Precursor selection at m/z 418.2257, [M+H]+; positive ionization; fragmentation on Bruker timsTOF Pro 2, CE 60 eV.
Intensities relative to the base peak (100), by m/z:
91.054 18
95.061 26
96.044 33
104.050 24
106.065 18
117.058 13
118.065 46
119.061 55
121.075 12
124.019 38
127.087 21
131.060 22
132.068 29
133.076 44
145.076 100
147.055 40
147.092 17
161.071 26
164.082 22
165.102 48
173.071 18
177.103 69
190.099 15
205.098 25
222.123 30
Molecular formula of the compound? C21H28FN5O3. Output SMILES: COCCn1cc(C2C(CNC(=O)c3ccncc3F)CC(=O)N2C(C)(C)C)cn1.
